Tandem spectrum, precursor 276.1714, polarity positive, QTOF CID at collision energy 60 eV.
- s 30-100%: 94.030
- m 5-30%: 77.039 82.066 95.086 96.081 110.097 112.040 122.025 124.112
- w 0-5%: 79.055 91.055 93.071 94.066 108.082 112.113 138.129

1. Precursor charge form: [M+H]+
2. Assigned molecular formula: C15H21N3O2
3. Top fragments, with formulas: 122.025 C6H4NO2+, 110.097 C7H12N+, 96.081 C6H10N+, 94.030 C5H4NO+, 82.066 C5H8N+
4. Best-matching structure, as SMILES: CN1CCC2C(CCCN2C(=O)c2ncccc2O)C1
